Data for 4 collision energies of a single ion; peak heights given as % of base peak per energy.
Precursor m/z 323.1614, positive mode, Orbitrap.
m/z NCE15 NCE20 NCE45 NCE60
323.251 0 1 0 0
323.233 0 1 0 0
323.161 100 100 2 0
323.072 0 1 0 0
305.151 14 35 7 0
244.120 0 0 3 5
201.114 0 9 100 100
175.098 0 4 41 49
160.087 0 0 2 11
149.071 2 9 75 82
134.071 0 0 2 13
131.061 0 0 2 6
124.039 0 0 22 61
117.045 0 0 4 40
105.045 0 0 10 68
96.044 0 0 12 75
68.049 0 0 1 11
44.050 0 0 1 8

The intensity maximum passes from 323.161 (C17H19N6O+) at low energy to 201.114 (C11H13N4+) at high energy.
{"adduct": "[M+H]+", "formula": "C17H18N6O", "smiles": "Cc1nc(NCCNC(=O)c2ccccn2)cc(-n2cccc2)n1"}
